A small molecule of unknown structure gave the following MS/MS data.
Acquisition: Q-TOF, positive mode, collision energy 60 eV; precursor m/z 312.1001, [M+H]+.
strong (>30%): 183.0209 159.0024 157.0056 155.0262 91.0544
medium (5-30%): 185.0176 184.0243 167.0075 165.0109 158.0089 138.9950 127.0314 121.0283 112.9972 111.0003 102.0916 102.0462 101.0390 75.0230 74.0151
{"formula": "C15H18ClNO4", "smiles": "CC1CN(C(=O)Cc2cc(Cl)c3c(c2)OCCO3)CCO1"}
